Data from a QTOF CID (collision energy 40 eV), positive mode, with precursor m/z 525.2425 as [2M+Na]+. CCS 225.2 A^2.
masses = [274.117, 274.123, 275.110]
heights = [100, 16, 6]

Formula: C12H17N3O3
Fragments: 274.117 C12H17N3NaO3+
